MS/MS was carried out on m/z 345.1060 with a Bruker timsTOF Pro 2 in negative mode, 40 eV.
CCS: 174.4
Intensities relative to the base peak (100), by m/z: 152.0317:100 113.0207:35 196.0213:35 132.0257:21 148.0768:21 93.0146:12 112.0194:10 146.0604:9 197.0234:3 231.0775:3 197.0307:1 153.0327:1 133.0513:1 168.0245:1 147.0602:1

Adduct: [M-H]-
Neutral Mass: 346.1129
Formula: C18H16F2N2O3
Rdbe: 11
Groups: amide, benzene ring, aryl fluoride
Smiles: CN(C(=O)CNC(=O)c1cc(F)cc(F)c1)c1ccc2c(c1)CCO2
